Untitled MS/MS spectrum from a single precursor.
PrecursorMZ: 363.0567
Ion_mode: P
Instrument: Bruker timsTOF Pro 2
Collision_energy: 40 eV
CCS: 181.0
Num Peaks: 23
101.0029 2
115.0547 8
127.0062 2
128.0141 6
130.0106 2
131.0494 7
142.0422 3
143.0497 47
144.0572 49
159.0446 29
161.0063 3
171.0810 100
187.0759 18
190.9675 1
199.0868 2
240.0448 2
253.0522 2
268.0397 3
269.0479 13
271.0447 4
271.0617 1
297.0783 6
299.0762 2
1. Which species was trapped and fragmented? [M+H]+
2. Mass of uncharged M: 362.0492
3. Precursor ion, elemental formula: C17H16ClN2O3S+
4. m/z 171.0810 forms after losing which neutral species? C5H5ClN2O2S
5. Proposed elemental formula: C17H15ClN2O3S
6. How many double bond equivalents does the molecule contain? 11
7. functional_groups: aniline nitrogen, sulfonamide, benzene ring, pyridine, aryl chloride
8. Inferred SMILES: n1cc(Cl)ccc1NS(=O)(=O)c1ccc2cc(OCC)ccc2c1
